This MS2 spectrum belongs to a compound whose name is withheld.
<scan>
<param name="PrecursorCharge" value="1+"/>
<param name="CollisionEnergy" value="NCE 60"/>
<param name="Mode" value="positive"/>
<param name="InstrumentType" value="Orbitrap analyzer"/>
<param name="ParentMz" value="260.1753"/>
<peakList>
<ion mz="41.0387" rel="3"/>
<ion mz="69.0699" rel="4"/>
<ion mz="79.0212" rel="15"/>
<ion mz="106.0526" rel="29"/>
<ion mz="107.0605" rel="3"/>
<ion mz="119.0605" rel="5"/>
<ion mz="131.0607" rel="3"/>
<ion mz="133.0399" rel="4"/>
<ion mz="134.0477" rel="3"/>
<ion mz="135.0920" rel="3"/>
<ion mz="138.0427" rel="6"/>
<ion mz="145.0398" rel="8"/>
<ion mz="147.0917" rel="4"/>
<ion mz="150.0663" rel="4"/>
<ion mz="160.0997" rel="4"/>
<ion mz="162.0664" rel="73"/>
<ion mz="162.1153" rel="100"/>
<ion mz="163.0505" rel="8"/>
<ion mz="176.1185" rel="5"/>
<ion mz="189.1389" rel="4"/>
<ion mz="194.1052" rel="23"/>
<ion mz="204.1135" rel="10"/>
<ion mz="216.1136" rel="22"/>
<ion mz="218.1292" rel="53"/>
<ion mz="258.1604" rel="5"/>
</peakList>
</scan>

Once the [M+H]+ adduct is accounted for, M = 260.1753 - 1.0073 = 259.1680 Da.
3 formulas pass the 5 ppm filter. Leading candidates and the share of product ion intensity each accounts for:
C15H21N3O -1.7 ppm, 87%
C10H21F4N3 +3.3 ppm, 0%
C8H18FN9 +4.3 ppm, 39%
Alternative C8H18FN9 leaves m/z 162.0664 unexplained; C15H21N3O annotates it as C8H8N3O+.
Preferred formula C15H21N3O -- -1.7 ppm, RDBE 7, strongest fragment support.
How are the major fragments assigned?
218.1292 C12H16N3O+, loss of C3H6
216.1136 C12H14N3O+, loss of C3H8
204.1135 C11H14N3O+, loss of C4H8
176.1185 C10H14N3+, loss of C5H8O
162.1153 C10H14N2+, loss of C5H8NO
162.0664 C8H8N3O+, loss of C7H14
145.0398 C8H5N2O+, loss of C7H17N
119.0605 C7H7N2+, loss of C8H15NO
106.0526 C6H6N2+, loss of C9H16NO
Fragment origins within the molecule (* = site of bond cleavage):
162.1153 *c1ccnc(N2CCC(C)C2)c1
Formula C15H21N3O - structure CC1CN(C(=O)c2ccnc(N3CCC(C)C3)c2)C1.
